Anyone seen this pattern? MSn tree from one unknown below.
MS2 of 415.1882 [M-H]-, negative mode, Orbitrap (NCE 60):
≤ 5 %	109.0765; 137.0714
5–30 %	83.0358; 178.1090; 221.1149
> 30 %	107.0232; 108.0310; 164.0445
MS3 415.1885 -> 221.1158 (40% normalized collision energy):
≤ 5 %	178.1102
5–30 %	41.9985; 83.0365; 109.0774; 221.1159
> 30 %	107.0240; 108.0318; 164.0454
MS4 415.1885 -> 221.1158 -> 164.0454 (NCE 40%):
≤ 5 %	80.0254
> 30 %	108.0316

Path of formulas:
C23H23N6O2- -(C14H10O)-> C9H13N6O- -(C4H9)-> C5H4N6O-
Question: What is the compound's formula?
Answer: C23H24N6O2
Question: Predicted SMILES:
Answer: CC(C)CC(NC(=O)Cc1ccc(-c2ccccc2)cc1)c1nc(-c2ncn[nH]2)no1
